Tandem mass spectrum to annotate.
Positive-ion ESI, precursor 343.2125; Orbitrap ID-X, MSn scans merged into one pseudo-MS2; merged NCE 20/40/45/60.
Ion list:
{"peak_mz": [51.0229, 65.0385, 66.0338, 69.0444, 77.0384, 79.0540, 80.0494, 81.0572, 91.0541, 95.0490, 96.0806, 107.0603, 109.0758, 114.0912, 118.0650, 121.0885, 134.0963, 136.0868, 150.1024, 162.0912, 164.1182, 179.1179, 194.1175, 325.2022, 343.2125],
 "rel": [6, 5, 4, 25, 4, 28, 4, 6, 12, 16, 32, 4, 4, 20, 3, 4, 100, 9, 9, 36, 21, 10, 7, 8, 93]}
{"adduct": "[M+H]+", "formula": "C19H26N4O2", "smiles": "Cc1cc(CCC(=O)NC2CC(Cn3cccn3)CC2O)cc(C)n1"}
